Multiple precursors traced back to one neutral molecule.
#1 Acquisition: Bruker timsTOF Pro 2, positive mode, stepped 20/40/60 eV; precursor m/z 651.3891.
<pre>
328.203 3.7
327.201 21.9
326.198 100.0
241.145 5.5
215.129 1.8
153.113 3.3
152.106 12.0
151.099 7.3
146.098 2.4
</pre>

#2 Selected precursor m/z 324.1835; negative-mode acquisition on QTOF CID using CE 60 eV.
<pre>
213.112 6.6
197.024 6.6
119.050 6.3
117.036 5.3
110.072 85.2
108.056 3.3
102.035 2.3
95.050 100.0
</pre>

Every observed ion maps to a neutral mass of 325.1909 from 651.3891 as [2M+H]+; 325.1908 from 324.1835 as [M-H]-.
Q: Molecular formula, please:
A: C18H23N5O
Q: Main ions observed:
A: from the [M-H]- precursor, 119.050 C8H7O-; 117.036 C8H5O-; 110.072 C5H8N3-; 108.056 C5H6N3-
Q: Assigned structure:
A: CCc1nnc2n1CCN(C(C(=O)NC1CC1)c1ccccc1)C2
